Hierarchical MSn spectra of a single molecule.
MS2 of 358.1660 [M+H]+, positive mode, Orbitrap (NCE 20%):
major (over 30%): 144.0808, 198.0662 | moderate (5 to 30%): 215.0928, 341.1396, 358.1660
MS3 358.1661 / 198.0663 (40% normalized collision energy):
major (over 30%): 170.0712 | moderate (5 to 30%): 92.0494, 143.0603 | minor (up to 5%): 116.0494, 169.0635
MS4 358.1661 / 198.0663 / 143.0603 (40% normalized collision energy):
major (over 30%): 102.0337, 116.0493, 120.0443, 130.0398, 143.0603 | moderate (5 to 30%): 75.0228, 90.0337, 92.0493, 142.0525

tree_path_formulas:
C21H20N5O+, minus C10H12N2 gives C11H8N3O+, minus C2HNO gives C9H7N2+
Question: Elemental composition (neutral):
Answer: C21H19N5O
Question: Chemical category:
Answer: Benzoic acids and derivatives
Question: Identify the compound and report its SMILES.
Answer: O=C(NCCc1c[nH]c2ccccc12)c1cccc(Nc2ncccn2)c1
